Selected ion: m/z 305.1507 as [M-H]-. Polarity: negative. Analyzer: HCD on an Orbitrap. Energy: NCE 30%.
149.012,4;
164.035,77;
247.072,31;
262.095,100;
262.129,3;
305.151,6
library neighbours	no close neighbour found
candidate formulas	C16H22N2O4 (+0.1 ppm), C16H28ClFS (-1.5 ppm), C17H18N6 (-4.3 ppm); 11 CHNOPSFCl formulas within 5 ppm
formula	C16H22N2O4
fragments	262.095 C13H14N2O4-, 247.072 C12H11N2O4-, 164.035 C8H6NO3-
smiles	COc1cc(NC(=O)C2CCCC(=O)N2)ccc1OC(C)C
